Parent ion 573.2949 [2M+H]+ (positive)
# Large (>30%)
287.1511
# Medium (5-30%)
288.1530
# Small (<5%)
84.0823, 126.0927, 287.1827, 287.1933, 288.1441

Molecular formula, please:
C15H18N4O2
Total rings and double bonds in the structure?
9
Which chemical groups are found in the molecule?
amide, pyridine, pyrrolidine
Predicted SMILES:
CC(=O)N1CCC(C)(c2nc(-c3ccc(C)nc3)no2)C1
Identify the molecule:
1-{3-methyl-3-[3-(6-methylpyridin-3-yl)-1,2,4-oxadiazol-5-yl]pyrrolidin-1-yl}ethan-1-one
MS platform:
Bruker timsTOF Pro 2
Collision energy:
40 eV
